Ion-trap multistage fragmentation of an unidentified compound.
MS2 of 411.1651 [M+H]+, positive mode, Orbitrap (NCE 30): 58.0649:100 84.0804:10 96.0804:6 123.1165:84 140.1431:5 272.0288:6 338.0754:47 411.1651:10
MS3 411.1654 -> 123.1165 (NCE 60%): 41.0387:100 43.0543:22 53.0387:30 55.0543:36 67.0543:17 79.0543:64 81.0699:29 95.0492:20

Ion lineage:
C20H32BrN2O2+ -(C11H17BrN2O2)-> C9H15+
FORMULA	C20H31BrN2O2
SMILES	CC(C)c1ccc(OCC(=O)NC2CC(C)(C)NC(C)(C)C2)c(Br)c1
